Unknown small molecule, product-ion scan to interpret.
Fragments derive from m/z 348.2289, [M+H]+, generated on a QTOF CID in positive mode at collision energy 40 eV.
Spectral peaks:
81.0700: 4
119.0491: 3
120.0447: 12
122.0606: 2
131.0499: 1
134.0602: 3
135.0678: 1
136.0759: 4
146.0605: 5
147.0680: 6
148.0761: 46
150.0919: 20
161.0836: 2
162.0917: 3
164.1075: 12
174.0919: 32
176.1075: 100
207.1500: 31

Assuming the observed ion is [M+H]+, M is 348.2289 - 1.0073 = 347.2216 Da.
20 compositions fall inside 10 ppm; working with C19H29N3O3 (+2.1 ppm; RDBE 7).
Candidate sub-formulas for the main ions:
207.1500 C12H19N2O+, loss of C7H11NO2
176.1075 C11H14NO+, loss of C8H16N2O2
174.0919 C11H12NO+, loss of C8H18N2O2
164.1075 C10H14NO+, loss of C9H16N2O2
150.0919 C9H12NO+, loss of C10H18N2O2
148.0761 C9H10NO+, loss of C10H20N2O2
120.0447 C7H6NO+, loss of C12H24N2O2
Which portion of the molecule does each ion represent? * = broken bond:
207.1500 *N(C)CC1CN(CC)c2ccccc2O1
176.1075 *CC1CN(CC)c2ccccc2O1
174.0919 *CC1CN(CC)c2ccccc2O1
164.1075 *C1CN(CC)c2ccccc2O1
Record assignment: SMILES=CCN1CC(CN(C)C(=O)NC2CCC(O)CC2)Oc2ccccc21; formula=C19H29N3O3
